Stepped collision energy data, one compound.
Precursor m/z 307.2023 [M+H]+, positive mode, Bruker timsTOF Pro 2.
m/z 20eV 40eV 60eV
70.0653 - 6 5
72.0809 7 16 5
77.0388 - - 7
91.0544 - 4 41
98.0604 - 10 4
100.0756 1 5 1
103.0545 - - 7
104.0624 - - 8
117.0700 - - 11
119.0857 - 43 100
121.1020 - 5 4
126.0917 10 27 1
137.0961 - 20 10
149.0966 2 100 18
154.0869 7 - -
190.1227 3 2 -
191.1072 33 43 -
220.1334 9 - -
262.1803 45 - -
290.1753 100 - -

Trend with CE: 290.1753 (C17H24NO3+) dominant early, 119.0857 (C9H11+) dominant late.
Fragments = 290.1753 C17H24NO3+; 262.1803 C16H24NO2+; 191.1072 C12H15O2+; 149.0966 C10H13O+; 137.0961 C9H13O+; 126.0917 C7H12NO+; 119.0857 C9H11+; 117.0700 C9H9+
Formula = C17H26N2O3
Smiles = c1c(C)cc(C)c(C)c1OCCC(=O)NCC(C)(C)C(N)=O
